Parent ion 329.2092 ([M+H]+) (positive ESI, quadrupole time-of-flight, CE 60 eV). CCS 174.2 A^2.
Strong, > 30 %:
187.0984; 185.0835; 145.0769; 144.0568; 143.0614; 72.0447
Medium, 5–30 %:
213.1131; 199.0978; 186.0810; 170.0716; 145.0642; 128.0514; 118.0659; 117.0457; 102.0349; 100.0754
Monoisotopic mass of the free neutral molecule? 328.2012
What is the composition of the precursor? C17H25N6O+
Determine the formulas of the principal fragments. 185.0835 C10H9N4+; 144.0568 C8H6N3+; 72.0447 C3H6NO+
Propose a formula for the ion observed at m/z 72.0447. C3H6NO+
Assign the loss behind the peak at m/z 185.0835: C7H16N2O
Formula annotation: C17H24N6O
rdbe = 9
Groups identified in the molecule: urea; benzene ring; piperazine; pyrimidine
Give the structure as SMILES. CCN(CC)C(=O)N1CCN(c2nc(N)c3ccccc3n2)CC1
Name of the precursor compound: 4-(4-aminoquinazolin-2-yl)-N,N-diethylpiperazine-1-carboxamide
